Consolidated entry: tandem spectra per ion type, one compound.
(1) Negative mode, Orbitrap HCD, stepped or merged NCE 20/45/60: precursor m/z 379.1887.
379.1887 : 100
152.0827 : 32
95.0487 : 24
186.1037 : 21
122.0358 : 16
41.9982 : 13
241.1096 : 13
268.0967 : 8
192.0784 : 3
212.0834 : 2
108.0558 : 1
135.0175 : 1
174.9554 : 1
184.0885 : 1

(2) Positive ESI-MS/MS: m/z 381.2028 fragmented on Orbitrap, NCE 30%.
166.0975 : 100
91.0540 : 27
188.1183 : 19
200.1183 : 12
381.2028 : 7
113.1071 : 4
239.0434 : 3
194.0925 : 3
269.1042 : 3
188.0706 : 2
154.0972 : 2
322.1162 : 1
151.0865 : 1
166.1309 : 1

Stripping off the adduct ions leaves 380.1960 from 379.1887 as [M-H]-, 380.1955 from 381.2028 as [M+H]+.
1. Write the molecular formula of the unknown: C20H24N6O2
2. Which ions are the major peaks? from the [M-H]- precursor, 186.1037 C11H12N3-; 152.0827 C7H10N3O-; 122.0358 C5H4N3O-; 95.0487 C4H5N3-; 41.9982 CNO-
3. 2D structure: C(c1ccccc1)n1nc(C)cc1NC(=O)Cn1nc2n(c1=O)CCCCC2
